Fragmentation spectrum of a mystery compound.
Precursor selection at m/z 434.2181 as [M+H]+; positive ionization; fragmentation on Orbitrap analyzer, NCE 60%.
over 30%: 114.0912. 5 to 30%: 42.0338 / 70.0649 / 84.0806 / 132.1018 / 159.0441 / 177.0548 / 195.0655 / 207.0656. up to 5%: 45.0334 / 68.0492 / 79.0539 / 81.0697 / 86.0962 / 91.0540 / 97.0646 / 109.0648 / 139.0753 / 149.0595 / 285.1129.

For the [M+H]+ case the neutral comes to 434.2181 - 1.0073 = 433.2108 Da.
For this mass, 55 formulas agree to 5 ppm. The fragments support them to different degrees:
C16H31N7O5S +0.2 ppm, 96%
C14H33F2N7O2S2 +0.7 ppm, 91%
C23H31NO7 +1.8 ppm, 100%
C21H33F2NO4S +2.3 ppm, 95%
C19H30F3N5OS -3.4 ppm, 91%
The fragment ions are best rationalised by C23H31NO7 (delta +1.8 ppm, RDBE 9).
So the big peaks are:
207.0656 C11H11O4+, loss of C12H21NO3
195.0655 C10H11O4+, loss of C13H21NO3
177.0548 C10H9O3+, loss of C13H23NO4
159.0441 C10H7O2+, loss of C13H25NO5
114.0912 C6H12NO+, loss of C17H20O6
84.0806 C5H10N+, loss of C18H22O7
70.0649 C4H8N+, loss of C19H24O7
Fragment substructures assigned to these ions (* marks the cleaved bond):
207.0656 *Cc1c(O)c2c(c(C)c1OC)COC2=O
195.0655 *c1c(O)c2c(c(C)c1OC)COC2=O
114.0912 *CCN1CCOCC1
Conclusion: mycophenolate mofetil, C23H31NO7, COc1c(C)c2c(c(O)c1CC=C(C)CCC(=O)OCCN1CCOCC1)C(=O)OC2.
Isomeric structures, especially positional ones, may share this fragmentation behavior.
